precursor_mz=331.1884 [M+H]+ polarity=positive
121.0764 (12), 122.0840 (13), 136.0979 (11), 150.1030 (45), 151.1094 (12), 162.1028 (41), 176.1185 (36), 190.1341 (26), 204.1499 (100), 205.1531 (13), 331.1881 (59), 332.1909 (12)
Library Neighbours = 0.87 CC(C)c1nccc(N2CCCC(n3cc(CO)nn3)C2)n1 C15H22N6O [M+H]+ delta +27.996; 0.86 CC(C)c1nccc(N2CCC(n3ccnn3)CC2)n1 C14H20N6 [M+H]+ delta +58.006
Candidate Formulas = C16H22N6O2 (+2.1 ppm), C15H27ClN4O2 (-3.4 ppm), C20H26O4 (-6.0 ppm), C13H26N6O2S (-8.1 ppm); 37 CHNOPSFCl formulas within 10 ppm
Formula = C16H22N6O2
Fragments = 204.1499 C12H18N3+; 190.1341 C11H16N3+; 176.1185 C10H14N3+; 162.1028 C9H12N3+; 150.1030 C8H12N3+
Smiles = COC(=O)c1cn(C2CCCN(c3nc(C)nc(C)c3C)C2)nn1
Instrument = Bruker timsTOF Pro 2
Collision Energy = stepped 20/40/60 eV
Ccs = 172.2
